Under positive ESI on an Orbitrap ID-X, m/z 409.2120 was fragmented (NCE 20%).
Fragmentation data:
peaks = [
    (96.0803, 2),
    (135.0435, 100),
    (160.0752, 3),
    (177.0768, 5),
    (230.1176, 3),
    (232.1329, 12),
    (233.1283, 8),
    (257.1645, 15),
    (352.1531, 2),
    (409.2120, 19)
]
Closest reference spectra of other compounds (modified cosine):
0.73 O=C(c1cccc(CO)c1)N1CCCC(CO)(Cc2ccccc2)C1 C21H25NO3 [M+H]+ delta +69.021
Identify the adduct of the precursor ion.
[M+H]+
Possible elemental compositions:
C24H28N2O4 (-0.5 ppm), C15H30FN6O4P (-0.7 ppm), C19H29ClN6O2 (+1.6 ppm), C20H35F2O2PS (-4.0 ppm); 50 CHNOPSFCl formulas within 5 ppm
Provide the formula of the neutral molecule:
C24H28N2O4
Which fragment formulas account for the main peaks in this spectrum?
257.1645 C16H21N2O+; 233.1283 C13H17N2O2+; 232.1329 C14H18NO2+; 230.1176 C14H16NO2+; 160.0752 C10H10NO+; 135.0435 C8H7O2+
Suggested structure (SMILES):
COc1ccccc1C(=O)N1CCC(COc2ccccc2C(=O)NC2CC2)CC1
